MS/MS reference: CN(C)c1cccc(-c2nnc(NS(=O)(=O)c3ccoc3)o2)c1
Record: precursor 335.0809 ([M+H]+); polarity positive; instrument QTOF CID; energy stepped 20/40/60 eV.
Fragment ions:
```
77.0393: 0.04
79.0548: 0.04
106.0653: 0.13
120.0810: 0.14
121.0889: 0.61
130.9803: 0.03
132.0684: 0.03
145.0764: 0.07
146.0805: 0.05
147.0898: 0.04
148.0761: 0.11
160.0873: 0.02
161.0694: 0.07
189.0777: 0.03
203.0931: 0.27
204.1012: 1.00
335.0816: 0.69
```
Collision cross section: 189.2
